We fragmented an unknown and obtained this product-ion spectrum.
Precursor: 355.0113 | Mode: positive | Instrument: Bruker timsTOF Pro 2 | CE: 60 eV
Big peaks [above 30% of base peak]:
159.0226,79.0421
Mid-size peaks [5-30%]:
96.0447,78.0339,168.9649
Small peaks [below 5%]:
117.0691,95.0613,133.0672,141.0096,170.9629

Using [M+H]+, the arithmetic 355.0113 - 1.0073 gives 354.0040 Da for M.
The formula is C14H15BrN2O2S (+0.7 ppm, RDBE 8).
Proposed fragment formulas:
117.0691 C9H9+, loss of C5H7BrN2O2S
79.0421 C5H5N+, loss of C9H11BrNO2S
78.0339 C5H4N+, loss of C9H12BrNO2S
Structural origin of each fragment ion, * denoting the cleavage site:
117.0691 *c1ccc(C(*)(C)C)cc1
79.0421 *c1cccnc1
78.0339 *c1cccnc1
Confirmed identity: N-[2-(4-bromophenyl)propan-2-yl]pyridine-3-sulfonamide, C14H15BrN2O2S, CC(C)(NS(=O)(=O)c1cccnc1)c1ccc(Br)cc1
